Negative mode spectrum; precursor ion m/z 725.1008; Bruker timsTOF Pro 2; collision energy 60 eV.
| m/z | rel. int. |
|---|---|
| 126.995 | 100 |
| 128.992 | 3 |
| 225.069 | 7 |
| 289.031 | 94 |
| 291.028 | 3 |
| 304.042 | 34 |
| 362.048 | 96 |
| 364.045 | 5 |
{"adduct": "[2M-H]-", "formula": "C14H18ClNO6S", "smiles": "O=C(O)CNS(=O)(=O)c1cc(Cl)ccc1OCC1CCCCO1", "name": "2-{5-chloro-2-[(oxan-2-yl)methoxy]benzenesulfonamido}acetic acid"}
